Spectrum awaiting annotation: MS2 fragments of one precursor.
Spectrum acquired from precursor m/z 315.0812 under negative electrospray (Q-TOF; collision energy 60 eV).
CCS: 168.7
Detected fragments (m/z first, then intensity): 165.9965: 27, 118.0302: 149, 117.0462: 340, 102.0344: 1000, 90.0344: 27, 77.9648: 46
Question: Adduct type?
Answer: [M-H]-
Question: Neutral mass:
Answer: 316.0882
Question: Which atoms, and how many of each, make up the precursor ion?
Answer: C16H15N2O3S-
Question: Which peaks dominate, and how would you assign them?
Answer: 102.0344 C7H4N-; 77.9648 NO2S-
Question: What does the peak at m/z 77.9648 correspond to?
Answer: NO2S-
Question: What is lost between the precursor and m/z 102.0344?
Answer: C9H11NO3S
Question: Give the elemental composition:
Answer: C16H16N2O3S
Question: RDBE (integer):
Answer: 10
Question: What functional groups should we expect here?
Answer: alcohol, nitrile, sulfonamide, benzene ring
Question: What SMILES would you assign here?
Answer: N#Cc1cccc(S(=O)(=O)NC(CO)Cc2ccccc2)c1
Question: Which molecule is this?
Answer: 3-cyano-N-[(2R)-1-hydroxy-3-phenylpropan-2-yl]benzene-1-sulfonamide
